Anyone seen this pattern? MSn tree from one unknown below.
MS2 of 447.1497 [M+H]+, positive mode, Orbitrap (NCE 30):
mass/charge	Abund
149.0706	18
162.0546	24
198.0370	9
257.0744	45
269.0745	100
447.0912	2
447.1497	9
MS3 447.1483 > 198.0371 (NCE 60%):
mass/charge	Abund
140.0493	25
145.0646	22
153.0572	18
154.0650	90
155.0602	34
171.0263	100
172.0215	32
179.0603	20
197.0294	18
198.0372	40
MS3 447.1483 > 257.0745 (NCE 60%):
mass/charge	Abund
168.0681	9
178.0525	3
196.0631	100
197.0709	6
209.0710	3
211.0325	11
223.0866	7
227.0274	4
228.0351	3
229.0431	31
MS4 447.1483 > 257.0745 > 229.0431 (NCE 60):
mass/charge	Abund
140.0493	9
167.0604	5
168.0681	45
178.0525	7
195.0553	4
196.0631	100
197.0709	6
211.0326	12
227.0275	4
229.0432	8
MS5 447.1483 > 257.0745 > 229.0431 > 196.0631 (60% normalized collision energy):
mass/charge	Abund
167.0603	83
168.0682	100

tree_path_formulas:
C24H23N4O3S+ -(C12H15N3O3)-> C12H8NS+
C24H23N4O3S+ -(C10H10N2O2)-> C14H13N2OS+ -(C2H4)-> C12H9N2OS+ -(HS)-> C12H8N2O+
formula: C24H22N4O3S
smiles: CCN1C(=O)c2cccnc2Sc2cc(CNC(=O)c3ccc(NC(C)=O)cc3)ccc21
name: 4-ACETAMIDO-N-[(6-ETHYL-5-OXO-5,6-DIHYDROPYRIDO[2,3-B][1,5]BENZOTHIAZEPIN-9-YL)METHYL]BENZAMIDE
